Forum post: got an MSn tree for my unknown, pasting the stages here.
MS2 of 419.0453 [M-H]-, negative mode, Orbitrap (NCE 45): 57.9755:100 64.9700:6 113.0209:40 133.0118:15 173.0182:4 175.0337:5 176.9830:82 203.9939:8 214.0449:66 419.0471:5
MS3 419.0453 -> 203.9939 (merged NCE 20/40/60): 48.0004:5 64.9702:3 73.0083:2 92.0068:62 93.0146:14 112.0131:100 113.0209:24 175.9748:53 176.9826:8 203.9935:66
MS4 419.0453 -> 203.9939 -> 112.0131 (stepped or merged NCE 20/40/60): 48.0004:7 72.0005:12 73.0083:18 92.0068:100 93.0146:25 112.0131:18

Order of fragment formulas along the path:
C18H13F2N4O2S2- -(C11H9N3S)-> C7H4F2NO2S- -(CH2NO2S)-> C6H2F2-
Question: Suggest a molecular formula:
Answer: C18H14F2N4O2S2
Question: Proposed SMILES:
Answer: Cc1nn2c(CNS(=O)(=O)c3cc(F)cc(F)c3)c(-c3ccccc3)nc2s1
Question: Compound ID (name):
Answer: 3,5-DIFLUORO-N-({2-METHYL-6-PHENYLIMIDAZO[2,1-B][1,3,4]THIADIAZOL-5-YL}METHYL)BENZENE-1-SULFONAMIDE
